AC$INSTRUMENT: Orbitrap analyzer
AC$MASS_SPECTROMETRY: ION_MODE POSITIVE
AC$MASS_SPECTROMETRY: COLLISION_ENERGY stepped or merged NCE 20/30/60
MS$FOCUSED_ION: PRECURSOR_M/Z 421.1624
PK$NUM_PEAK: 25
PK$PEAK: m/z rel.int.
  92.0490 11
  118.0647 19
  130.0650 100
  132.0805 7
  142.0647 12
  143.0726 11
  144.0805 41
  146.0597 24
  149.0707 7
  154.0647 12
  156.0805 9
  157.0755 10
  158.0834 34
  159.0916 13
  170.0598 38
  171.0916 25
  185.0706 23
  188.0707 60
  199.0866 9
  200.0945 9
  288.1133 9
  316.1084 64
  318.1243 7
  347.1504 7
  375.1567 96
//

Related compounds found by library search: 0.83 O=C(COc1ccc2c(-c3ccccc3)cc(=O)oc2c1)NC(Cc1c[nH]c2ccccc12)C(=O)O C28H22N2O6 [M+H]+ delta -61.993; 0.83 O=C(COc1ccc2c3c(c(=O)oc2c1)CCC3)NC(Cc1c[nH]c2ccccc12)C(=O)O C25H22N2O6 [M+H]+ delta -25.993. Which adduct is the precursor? [M+H]+. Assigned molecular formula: C21H20N6O4. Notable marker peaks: 159.0916 = tryptophan immonium; 130.0650 = indolylmethyl (quinolinium). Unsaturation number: 15. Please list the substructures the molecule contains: carboxylic acid, amide, benzene ring, indole. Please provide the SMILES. Cn1nnc(-c2ccc(OCC(=O)NC(Cc3c[nH]c4ccccc34)C(=O)O)cc2)n1.
